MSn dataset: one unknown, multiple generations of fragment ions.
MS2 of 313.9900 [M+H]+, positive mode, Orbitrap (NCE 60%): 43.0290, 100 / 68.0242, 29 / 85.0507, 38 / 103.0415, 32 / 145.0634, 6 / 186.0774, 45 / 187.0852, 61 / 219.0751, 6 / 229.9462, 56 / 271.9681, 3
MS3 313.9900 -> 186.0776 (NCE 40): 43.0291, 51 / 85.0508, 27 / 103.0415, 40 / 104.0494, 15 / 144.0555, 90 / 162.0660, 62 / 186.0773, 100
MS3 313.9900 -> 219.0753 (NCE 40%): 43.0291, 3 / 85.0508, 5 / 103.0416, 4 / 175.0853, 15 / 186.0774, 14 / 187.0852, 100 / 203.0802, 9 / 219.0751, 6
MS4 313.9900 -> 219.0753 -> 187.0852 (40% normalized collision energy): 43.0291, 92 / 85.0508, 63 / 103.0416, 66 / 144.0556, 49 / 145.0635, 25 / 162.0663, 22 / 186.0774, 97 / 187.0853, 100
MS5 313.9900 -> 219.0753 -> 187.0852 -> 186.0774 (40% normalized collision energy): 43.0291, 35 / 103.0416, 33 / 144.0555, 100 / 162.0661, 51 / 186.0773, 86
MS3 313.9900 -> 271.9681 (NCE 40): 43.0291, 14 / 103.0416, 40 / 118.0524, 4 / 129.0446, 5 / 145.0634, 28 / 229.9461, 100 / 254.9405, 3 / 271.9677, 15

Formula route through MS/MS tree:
C9H9IN5+ -(HI)-> C9H8N5+
C9H9IN5+ -(CH2N2)-> C8H7IN3+
Question: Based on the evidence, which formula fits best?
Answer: C9H8IN5
Question: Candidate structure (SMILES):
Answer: Nc1nc(N)nc(-c2ccc(I)cc2)n1
